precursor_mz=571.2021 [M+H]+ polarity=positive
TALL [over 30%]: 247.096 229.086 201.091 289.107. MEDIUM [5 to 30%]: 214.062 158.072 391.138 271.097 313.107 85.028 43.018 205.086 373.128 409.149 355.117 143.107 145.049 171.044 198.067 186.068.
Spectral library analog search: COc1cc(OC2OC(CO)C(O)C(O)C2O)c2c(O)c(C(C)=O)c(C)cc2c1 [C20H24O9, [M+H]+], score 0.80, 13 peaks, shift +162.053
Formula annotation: C26H34O14
Natural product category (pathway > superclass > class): Polyketides > Naphthalenes > Naphthalenes and derivatives
Compound: Torachrysone gentiobioside
Any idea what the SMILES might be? COc1cc(OC2OC(COC3OC(CO)C(O)C(O)C3O)C(O)C(O)C2O)c2c(O)c(C(C)=O)c(C)cc2c1
Instrument: Orbitrap ID-X, MSn scans merged into one pseudo-MS2
Collision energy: stepped or merged NCE 15/20/40/60
